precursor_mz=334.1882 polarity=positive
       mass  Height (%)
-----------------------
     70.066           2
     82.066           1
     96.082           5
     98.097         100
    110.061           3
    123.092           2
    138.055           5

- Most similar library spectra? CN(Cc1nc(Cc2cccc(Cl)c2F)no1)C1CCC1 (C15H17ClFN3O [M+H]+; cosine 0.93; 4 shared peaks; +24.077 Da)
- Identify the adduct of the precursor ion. [M+H]+
- Formula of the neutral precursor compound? C16H23N5O3
- Translate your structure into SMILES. C(c1noc(CNC(=O)c2oc(CC)nc2C)n1)N1CCCCC1
- Instrument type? Bruker timsTOF Pro 2
- Energy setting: 40 eV
- CCS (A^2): 183.3
